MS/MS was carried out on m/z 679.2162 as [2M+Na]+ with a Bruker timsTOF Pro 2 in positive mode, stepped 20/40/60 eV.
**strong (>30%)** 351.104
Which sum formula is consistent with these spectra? C14H15F3N4O2.
